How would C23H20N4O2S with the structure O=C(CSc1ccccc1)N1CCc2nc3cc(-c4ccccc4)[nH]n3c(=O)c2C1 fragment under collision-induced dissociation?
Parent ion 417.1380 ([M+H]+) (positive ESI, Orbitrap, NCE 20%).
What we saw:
High (above 30% of base peak) at m/z 250.0973, 417.1373.
Mid (5-30%) at m/z 267.1240.
Low (below 5%) at m/z 238.0975.
